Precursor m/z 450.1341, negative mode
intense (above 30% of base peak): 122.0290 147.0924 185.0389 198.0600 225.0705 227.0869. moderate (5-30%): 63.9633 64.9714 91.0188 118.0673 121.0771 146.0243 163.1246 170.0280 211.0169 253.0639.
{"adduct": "[M+HCOO]-", "neutral_mass": "405.1358", "formula": "C19H23N3O5S", "rdbe": "10", "smiles": "CC(C)NS(=O)(=O)c1cccc(CNC(=O)NCc2ccc3c(c2)OCO3)c1", "instrument": "Bruker timsTOF Pro 2", "collision_energy": "60 eV", "ccs": "202.2"}
